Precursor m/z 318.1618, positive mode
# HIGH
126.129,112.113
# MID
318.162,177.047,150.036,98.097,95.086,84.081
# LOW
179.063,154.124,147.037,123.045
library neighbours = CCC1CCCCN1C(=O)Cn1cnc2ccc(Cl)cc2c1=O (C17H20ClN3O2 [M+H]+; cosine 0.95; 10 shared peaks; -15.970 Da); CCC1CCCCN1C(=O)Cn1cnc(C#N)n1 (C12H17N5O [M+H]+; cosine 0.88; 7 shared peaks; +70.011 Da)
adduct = [M+H]+
formula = C17H20FN3O2
smiles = c12cccc(F)c1ncn(CC(=O)N1CCCCC1CC)c2=O
instrument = Bruker timsTOF Pro 2
collision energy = 40 eV
ccs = 174.6
